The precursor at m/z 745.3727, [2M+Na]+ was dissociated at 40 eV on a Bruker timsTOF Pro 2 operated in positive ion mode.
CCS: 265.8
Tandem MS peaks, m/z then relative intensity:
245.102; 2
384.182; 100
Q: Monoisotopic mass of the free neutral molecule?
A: 361.1914
Q: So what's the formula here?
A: C18H24FN5O2
